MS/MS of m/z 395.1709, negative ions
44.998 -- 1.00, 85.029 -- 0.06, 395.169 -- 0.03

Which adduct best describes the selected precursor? [M+HCOO]-
What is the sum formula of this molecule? C19H26O6
Fragment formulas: 85.029 C4H5O2-; 44.998 CHO2-
Biosynthetic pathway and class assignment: Terpenoids; Sesquiterpenoids
Annotated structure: C=C(C)C(=O)OC1CC(CO)CCCC(CO)=CC2OC(=O)C(=C)C21
Instrument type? Orbitrap ID-X
Collision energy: stepped or merged NCE 15/20/60
